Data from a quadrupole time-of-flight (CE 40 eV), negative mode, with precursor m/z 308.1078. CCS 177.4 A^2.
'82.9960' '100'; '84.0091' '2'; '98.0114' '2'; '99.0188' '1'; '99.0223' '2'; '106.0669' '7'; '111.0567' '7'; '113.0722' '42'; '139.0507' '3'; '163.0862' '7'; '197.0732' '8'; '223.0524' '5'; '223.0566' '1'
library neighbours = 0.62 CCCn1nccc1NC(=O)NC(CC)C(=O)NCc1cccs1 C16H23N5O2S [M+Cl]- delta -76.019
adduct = [M-H]-
formula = C14H19N3O3S
fragments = 113.0722 C5H9N2O-, 111.0567 C5H7N2O-, 82.9960 C4H3S-
smiles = C(C)C(NC(=O)CNC(=O)C(=O)NCC=C)c1cccs1
